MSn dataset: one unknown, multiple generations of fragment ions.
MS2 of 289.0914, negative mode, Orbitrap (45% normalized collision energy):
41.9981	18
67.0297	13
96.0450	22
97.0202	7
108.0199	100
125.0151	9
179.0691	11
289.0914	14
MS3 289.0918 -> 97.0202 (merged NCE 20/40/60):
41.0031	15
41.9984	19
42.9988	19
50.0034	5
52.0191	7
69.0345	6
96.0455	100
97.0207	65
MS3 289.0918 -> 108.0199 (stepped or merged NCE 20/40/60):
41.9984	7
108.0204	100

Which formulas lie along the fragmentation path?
C11H12F3N4O2- -(C7H10F3NO)-> C4H2N3O-
ADDUCT	[M-H]-
FORMULA	C11H13F3N4O2
SMILES	O=C1CCCC(C(=O)Nc2cnn(CC(F)(F)F)c2)N1
